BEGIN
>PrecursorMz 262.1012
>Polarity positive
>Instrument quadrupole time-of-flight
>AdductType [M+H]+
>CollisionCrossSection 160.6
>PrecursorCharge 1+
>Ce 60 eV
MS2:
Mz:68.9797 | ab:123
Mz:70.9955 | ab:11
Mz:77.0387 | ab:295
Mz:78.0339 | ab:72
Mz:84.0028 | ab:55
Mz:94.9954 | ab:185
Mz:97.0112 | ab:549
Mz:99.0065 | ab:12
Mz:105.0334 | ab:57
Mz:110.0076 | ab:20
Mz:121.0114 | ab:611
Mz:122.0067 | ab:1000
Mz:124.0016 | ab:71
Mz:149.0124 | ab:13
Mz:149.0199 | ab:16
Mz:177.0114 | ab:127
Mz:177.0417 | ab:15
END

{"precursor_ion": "C13H16N3OS+", "fragments": "177.0114 C8H5N2OS+; 84.0028 C4H4S+; 78.0339 C5H4N+", "formula": "C13H15N3OS", "smiles": "CC(NC(=O)c1cc(-c2cccs2)n[nH]1)C1CC1"}
